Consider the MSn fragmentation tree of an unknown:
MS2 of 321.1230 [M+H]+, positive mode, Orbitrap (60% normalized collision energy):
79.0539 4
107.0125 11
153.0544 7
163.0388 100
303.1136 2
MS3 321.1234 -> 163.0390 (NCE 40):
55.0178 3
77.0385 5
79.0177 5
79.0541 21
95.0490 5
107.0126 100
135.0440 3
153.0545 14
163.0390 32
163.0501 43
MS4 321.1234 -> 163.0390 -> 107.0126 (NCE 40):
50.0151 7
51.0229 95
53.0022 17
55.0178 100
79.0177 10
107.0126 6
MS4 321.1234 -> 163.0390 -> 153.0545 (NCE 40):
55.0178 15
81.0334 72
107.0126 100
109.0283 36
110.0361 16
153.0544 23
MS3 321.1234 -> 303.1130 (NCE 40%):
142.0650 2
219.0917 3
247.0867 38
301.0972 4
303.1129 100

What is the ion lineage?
C19H17N2O3+ -(C10H10N2)-> C9H7O3+ -(C3H4O)-> C6H3O2+
C19H17N2O3+ -(H2O)-> C19H15N2O2+
Formula: C19H16N2O3
Smiles: Cc1ccc2cccc(NC(=O)c3ccc4c(c3)OCCO4)c2n1
